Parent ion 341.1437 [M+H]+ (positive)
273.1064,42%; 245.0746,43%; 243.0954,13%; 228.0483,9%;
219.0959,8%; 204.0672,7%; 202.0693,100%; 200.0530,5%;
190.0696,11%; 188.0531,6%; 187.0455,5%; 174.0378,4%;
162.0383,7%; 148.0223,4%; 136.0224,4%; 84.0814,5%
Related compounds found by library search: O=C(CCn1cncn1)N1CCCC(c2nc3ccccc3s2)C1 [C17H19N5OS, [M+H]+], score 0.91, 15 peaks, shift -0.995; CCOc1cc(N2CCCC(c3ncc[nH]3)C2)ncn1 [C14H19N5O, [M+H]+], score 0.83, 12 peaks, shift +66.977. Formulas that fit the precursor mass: C18H20N4OS (+1.9 ppm), C9H21ClN8O4 (-3.0 ppm), C23H17FN2 (-3.4 ppm), C7H20ClF3N8O2 (+4.2 ppm), C11H22F5N2O2P (+7.4 ppm); 59 CHNOPSFCl formulas within 10 ppm. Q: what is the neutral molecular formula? C18H20N4OS. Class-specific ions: 84.0814 = tetrahydropyridinium (piperidine type). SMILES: O=C(CCn1ccnc1)N1CCCC(c2nc3ccccc3s2)C1. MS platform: Bruker timsTOF Pro 2. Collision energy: 40 eV. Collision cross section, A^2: 169.4.
